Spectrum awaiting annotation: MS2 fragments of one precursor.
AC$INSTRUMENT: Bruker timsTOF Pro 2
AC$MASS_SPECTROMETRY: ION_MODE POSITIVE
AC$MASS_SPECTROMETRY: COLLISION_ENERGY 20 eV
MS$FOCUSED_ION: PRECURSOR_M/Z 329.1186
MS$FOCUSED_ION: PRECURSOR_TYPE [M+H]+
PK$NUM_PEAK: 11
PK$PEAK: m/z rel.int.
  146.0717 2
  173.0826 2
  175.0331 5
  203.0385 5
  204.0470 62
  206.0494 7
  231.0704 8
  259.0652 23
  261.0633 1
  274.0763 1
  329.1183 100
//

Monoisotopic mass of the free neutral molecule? 328.1106. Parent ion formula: C15H17N6OS+. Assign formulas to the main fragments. 231.0704 C11H11N4S+, 203.0385 C9H7N4S+. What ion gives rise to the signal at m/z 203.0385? C9H7N4S+. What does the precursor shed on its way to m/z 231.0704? C4H6N2O. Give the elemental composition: C15H16N6OS. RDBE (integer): 11. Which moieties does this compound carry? thioether; benzene ring; imidazole. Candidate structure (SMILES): CCc1noc(C(C)Sc2nnc3n(C)c4ccccc4n23)n1.
